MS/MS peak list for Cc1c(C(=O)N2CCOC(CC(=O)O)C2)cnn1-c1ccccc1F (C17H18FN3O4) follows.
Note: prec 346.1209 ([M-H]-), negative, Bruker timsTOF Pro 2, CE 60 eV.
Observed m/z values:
(110.041, 1.00),
(155.061, 0.64),
(154.053, 0.62),
(95.030, 0.32),
(173.053, 0.31),
(201.045, 0.25),
(175.067, 0.23),
(187.032, 0.15),
(159.037, 0.13),
(90.034, 0.13),
(127.055, 0.12),
(75.023, 0.11)
